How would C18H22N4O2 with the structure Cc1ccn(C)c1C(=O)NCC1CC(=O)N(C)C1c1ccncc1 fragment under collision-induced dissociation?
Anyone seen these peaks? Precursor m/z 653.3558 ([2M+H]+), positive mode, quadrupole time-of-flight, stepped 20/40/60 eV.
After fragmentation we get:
-----
96.0822|10 C6H10N+
122.0610|43 C7H8NO+
189.1047|2
205.1453|2
327.1826|100 C18H23N4O2+
-----
